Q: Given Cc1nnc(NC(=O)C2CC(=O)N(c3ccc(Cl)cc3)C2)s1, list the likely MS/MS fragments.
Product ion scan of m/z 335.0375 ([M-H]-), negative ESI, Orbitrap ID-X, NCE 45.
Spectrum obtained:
**less abundant [5-30%]** 57.9751	96.0084 [C4H2NO2-]	108.0565	138.0301	140.0167	180.0213 [C9H7ClNO-]	220.0158
**abundant [above 30% of base peak]** 114.0124	123.0192	196.0177	208.0161	262.0378
